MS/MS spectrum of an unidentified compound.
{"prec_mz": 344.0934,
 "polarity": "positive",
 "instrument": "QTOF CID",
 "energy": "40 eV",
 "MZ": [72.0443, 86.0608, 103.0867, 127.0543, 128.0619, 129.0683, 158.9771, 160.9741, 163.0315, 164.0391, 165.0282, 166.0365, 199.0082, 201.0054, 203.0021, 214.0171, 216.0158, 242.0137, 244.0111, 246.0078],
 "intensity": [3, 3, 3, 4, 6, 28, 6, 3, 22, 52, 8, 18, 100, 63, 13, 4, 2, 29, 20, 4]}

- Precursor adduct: [M+H]+
- State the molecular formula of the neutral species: C15H19Cl2N3O2
- SMILES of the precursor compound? CN(C)C(=O)CNC(=O)N1CCCC1c1ccc(Cl)c(Cl)c1
